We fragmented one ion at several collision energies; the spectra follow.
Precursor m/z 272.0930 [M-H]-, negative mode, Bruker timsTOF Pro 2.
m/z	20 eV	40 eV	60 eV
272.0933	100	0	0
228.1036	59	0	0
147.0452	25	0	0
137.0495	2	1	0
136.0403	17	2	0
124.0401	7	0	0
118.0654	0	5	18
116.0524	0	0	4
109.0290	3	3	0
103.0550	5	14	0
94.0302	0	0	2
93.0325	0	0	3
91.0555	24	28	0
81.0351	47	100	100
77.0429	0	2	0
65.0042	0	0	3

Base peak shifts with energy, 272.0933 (C15H14NO4-) first, then 81.0351 (C5H5O-) at the top of the ramp.
Neutral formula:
C15H15NO4
Which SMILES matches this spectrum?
Cc1ccc(C(=O)NC(Cc2ccccc2)C(=O)O)o1
